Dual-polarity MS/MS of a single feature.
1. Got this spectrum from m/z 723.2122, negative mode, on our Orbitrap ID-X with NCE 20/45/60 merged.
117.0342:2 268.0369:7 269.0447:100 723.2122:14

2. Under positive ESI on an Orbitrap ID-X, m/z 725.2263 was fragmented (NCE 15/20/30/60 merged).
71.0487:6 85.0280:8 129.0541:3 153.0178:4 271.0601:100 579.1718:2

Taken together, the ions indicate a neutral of 724.2195 from 723.2122 as [M-H]-, 724.2190 from 725.2263 as [M+H]+.
Formula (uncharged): C33H40O18
Note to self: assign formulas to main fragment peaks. from the [M-H]- precursor, 269.0447 C15H9O5-, 268.0369 C15H8O5-
Which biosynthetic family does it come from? Shikimates and Phenylpropanoids / Flavonoids / Flavones
Compound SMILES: CC1OC(OCC2OC(Oc3cc(O)c4c(=O)cc(-c5ccc(O)cc5)oc4c3)C(OC3OC(C)C(O)C(O)C3O)C(O)C2O)C(O)C(O)C1O
So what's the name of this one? Ligustroflavone
Most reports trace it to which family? Oleaceae
